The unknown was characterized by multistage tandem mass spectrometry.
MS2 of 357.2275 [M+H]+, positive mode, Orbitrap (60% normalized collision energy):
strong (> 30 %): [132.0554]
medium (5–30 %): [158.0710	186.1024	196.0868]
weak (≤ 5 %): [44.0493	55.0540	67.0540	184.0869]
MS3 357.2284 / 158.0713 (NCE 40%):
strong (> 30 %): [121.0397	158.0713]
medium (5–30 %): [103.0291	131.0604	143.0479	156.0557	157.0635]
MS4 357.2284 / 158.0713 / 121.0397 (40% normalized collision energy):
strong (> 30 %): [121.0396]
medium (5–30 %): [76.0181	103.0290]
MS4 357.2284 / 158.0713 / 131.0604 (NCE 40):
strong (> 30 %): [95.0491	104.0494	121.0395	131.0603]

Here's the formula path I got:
C20H29N4O2+, minus C11H21NO2 gives C9H8N3+, minus CHN gives C8H7N2+
Molecular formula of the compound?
C20H28N4O2
Report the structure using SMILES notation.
CC(C)C1CN(C(=O)C2CCN(c3ccc(C#N)cn3)CC2)CCCO1
